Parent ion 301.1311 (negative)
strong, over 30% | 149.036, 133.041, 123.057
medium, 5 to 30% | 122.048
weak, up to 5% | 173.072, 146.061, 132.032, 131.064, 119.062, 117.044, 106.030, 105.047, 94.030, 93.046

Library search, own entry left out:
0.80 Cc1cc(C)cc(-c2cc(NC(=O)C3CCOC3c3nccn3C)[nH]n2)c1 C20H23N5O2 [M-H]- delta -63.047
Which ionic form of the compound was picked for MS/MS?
[M-H]-
Exact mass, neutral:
302.1379
Molecular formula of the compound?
C15H18N4O3
Which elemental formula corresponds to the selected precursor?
C15H17N4O3-
Proposed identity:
(2R,3R)-N-(3-hydroxy-6-methylpyridin-2-yl)-2-(1-methyl-1H-pyrazol-5-yl)oxolane-3-carboxamide
Structure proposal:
Cc1ccc(O)c(NC(=O)C2CCOC2c2ccnn2C)n1
Instrument:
Bruker timsTOF Pro 2
CE:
60 eV
Collision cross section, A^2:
170.7
